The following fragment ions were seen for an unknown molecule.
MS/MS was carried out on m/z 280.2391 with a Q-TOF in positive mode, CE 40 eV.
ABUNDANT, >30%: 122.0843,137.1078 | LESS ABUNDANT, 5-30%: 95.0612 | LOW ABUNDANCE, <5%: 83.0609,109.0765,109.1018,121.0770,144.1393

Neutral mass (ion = [M+H]+): 280.2391 - 1.0073 = 279.2318 Da.
Mass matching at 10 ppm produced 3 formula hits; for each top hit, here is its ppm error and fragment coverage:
C13H30FN3O2 -1.4 ppm, 1%
C16H29N3O +2.7 ppm, 100%
C9H26FN9 +8.2 ppm, 28%
Since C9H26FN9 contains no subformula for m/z 144.1393, and C16H29N3O yields C8H18NO+, the latter is preferred.
Fragment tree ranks C16H29N3O first (+2.7 ppm, RDBE 4).
Fragment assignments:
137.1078 C8H13N2+, loss of C8H17NO
122.0843 C7H10N2+, loss of C9H20NO
109.0765 C6H9N2+, loss of C10H21NO
95.0612 C5H7N2+, loss of C11H23NO
83.0609 C4H7N2+, loss of C12H23NO
Possible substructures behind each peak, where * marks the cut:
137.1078 *Cc1c[nH]nc1C(C)(C)C
122.0843 *c1c[nH]nc1C(C)(C)C
83.0609 *Cc1c[nH]nc1*
The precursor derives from [(3-tert-butyl-1H-pyrazol-4-yl)methyl]({[(2R,3R)-2-(propan-2-yl)oxolan-3-yl]methyl})amine (C16H29N3O), SMILES CC(C)C1OCCC1CNCc1c[nH]nc1C(C)(C)C.
